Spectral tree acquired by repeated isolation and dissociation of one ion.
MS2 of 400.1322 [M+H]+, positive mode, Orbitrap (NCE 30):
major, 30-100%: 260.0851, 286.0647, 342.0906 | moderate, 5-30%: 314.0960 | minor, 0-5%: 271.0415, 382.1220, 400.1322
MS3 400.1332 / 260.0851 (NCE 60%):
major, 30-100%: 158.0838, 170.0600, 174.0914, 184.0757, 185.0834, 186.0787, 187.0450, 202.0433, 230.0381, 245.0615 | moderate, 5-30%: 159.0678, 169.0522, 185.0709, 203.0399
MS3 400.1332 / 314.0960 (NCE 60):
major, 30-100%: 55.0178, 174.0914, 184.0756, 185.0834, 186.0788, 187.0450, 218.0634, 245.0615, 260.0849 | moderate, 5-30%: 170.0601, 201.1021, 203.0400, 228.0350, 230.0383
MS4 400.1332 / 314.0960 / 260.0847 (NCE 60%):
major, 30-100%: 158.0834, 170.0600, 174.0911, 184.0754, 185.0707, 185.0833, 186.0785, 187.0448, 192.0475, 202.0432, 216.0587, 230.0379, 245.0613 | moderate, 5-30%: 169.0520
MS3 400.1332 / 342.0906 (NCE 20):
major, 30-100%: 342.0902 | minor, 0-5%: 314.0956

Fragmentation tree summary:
C20H22N3O4S+, minus C7H8O3 gives C13H14N3OS+
C20H22N3O4S+, minus C4H6O2 gives C16H16N3O2S+, minus C3H2O gives C13H14N3OS+
C20H22N3O4S+, minus C3H6O gives C17H16N3O3S+
{"formula": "C20H21N3O4S", "smiles": "O(C)c1ccc2[nH]c(C)c(-c3csc(NC(=O)C4CC(=O)OC4(C)C)n3)c2c1"}
